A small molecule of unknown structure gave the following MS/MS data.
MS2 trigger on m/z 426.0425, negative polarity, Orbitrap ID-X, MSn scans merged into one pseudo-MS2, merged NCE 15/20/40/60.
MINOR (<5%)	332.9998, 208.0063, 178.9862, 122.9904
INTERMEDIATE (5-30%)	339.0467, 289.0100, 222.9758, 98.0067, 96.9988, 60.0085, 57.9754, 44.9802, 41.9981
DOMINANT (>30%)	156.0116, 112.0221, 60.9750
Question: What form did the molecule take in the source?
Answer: [M-H]-
Question: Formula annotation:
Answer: C16H17N3O7S2
Question: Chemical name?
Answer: cefoxitin
Question: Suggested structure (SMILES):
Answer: COC1(NC(=O)Cc2cccs2)C(=O)N2C(C(=O)O)=C(COC(N)=O)CSC21
